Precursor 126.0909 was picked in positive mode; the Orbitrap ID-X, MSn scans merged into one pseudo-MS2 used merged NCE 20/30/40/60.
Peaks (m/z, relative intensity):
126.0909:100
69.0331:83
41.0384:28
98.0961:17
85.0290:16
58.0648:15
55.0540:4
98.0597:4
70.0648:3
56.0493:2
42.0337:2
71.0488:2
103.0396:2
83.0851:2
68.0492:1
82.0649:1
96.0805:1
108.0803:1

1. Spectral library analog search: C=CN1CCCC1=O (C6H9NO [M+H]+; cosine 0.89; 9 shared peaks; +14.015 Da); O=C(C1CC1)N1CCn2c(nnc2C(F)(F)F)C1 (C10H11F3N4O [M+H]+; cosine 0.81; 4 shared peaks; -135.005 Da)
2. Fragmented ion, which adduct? [M+H-H2O]+
3. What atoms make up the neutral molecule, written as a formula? C7H13NO2
4. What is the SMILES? C(C)C1NCCC1C(=O)O
